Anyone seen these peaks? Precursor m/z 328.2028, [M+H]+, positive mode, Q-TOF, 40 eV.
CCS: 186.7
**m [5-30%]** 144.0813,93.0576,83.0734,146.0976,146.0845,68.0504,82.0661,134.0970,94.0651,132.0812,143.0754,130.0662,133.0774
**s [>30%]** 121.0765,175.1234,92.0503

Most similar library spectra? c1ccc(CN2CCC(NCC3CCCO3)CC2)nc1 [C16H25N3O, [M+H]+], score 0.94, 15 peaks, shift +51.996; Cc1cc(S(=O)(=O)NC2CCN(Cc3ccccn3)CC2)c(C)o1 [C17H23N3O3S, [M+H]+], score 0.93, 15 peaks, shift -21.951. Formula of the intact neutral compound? C19H25N3O2. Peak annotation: 175.1234 C11H15N2+, 121.0765 C7H9N2+, 92.0503 C6H6N+. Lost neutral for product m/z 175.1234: C8H11NO2. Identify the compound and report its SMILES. c1cccnc1CN1CCC(Nc2cc(OC)cc(OC)c2)CC1. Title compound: N-(3,5-dimethoxyphenyl)-1-[(pyridin-2-yl)methyl]piperidin-4-amine.
